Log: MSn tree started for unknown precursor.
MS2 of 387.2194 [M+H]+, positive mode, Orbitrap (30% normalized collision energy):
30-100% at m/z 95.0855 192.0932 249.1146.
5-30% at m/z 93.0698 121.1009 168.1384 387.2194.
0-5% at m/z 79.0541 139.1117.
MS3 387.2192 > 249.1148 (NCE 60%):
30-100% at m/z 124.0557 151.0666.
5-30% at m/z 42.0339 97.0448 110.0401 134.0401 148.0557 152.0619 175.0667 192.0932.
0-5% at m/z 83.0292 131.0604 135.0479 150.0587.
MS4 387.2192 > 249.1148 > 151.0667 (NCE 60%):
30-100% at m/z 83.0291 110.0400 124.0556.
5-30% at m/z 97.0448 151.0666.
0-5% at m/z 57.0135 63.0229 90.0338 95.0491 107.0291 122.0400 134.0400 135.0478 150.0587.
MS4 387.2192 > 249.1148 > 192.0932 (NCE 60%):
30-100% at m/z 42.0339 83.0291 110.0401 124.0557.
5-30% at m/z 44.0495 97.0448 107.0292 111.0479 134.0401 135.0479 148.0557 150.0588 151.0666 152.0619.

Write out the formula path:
C21H28FN4O2+ -(C9H14O)-> C12H14FN4O+ -(C2H3NO)-> C10H11FN3+
Question: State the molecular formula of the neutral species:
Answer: C21H27FN4O2
Question: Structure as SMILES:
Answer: Cc1cc(NC(=O)CNC2CCCC23CCOCC3)n(-c2ccc(F)cc2)n1
